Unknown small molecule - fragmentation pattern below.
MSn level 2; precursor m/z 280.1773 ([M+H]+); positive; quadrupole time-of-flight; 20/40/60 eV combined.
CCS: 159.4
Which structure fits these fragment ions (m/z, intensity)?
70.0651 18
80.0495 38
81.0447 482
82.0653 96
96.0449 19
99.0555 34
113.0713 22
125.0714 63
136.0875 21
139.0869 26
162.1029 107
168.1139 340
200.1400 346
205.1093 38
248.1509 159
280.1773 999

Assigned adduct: [M+H]+. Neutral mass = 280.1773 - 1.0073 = 279.1700 Da.
Only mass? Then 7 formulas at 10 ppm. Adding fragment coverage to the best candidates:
C13H21N5O2 +1.8 ppm, 100%
C10H22FN5O3 -2.3 ppm, 37%
C11H26N3O3P -4.1 ppm, 39%
C13H21N5O2 accounts for the largest share of fragment intensity and is selected (+1.8 ppm, RDBE 6).
Here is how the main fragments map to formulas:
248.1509 C12H18N5O+, loss of methanol (CH4O)
205.1093 C10H13N4O+, loss of C3H9NO
200.1400 C9H18N3O2+, loss of C4H4N2
168.1139 C8H14N3O+, loss of C5H8N2O
162.1029 C9H12N3+, loss of C4H10N2O2
125.0714 C6H9N2O+, loss of C7H13N3O
82.0653 C5H8N+, loss of C8H14N4O2
81.0447 C4H5N2+, loss of C9H17N3O2
80.0495 C5H6N+, loss of C8H16N4O2
Likely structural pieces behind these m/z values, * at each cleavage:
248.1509 *CCN1C(=O)NC2CN(Cc3cc[nH]n3)CCC21
205.1093 *C(=O)NC1CN(Cc2cc[nH]n2)CCC1*
200.1400 *N1CCC2C(C1)NC(=O)N2CCOC
162.1029 *C1CCN(Cc2cc[nH]n2)CC1*
Structure: COCCN1C(=O)NC2CN(Cc3cc[nH]n3)CCC21 (C13H21N5O2).
